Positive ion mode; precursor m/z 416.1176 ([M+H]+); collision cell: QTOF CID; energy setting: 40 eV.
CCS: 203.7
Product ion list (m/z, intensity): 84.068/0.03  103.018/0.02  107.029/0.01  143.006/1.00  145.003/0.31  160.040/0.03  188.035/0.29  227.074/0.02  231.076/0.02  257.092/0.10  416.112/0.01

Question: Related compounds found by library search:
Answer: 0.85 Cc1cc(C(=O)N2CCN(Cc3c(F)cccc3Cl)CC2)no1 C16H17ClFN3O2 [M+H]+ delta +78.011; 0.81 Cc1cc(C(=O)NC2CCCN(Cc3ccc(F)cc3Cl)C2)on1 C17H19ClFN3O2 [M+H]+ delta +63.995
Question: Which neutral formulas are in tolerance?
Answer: C21H19ClFN3O3 (+1.0 ppm), C18H26Cl2F3NS (-2.9 ppm), C13H24F2N5O2PS2 (+6.3 ppm); 202 CHNOPSFCl formulas within 10 ppm
Question: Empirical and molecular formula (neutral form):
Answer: C21H19ClFN3O3
Question: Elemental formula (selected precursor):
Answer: C21H20ClFN3O3+
Question: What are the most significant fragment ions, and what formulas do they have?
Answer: 257.092 C14H13N2O3+; 188.035 C10H6NO3+; 143.006 C7H5ClF+
Question: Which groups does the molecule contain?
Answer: amide; imide; tertiary amine; benzene ring; piperazine; aryl fluoride; aryl chloride
Question: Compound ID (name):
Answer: 5-{4-[(2-chloro-6-fluorophenyl)methyl]piperazine-1-carbonyl}-2-methyl-2,3-dihydro-1H-isoindole-1,3-dione
Question: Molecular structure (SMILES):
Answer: CN1C(=O)c2ccc(C(=O)N3CCN(Cc4c(F)cccc4Cl)CC3)cc2C1=O
